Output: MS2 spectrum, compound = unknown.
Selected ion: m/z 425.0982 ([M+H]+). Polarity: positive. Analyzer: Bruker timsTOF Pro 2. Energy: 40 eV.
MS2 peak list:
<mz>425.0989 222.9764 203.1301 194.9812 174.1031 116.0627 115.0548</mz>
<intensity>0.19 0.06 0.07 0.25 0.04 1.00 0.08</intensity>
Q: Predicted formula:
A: C21H21BrN4O
Q: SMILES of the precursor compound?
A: Brc1cccc(C2(C(=O)N3CCCC(c4nnc5ccccn45)C3)CC2)c1
